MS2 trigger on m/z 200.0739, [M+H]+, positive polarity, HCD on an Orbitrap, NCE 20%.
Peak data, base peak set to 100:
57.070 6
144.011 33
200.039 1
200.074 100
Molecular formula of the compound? C9H13NO2S
Detected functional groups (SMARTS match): carboxylic acid, thiazole
Give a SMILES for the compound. CC(C)(C)Cc1ncc(C(=O)O)s1
